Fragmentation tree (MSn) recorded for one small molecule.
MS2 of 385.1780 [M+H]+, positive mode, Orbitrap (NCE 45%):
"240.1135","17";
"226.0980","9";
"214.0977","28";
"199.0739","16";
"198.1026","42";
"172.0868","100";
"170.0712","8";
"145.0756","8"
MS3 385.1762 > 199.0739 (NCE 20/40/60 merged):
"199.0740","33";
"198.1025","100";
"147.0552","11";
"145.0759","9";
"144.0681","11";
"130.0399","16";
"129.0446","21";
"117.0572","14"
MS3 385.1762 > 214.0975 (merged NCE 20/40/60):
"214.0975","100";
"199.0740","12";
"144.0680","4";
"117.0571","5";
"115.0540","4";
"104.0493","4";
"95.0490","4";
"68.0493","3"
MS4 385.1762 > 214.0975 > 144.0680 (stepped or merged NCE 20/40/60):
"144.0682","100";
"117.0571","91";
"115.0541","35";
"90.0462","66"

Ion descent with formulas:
C22H21N6O+ -(C11H12N3)-> C11H9N3O+
C22H21N6O+ -(C10H9N3)-> C12H12N3O+ -(C3H4NO)-> C9H8N2+
1. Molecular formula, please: C22H20N6O
2. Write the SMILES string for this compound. O=c1cc(N2CCN(c3cnc4ccccc4n3)CC2)c(-c2ccccc2)n[nH]1
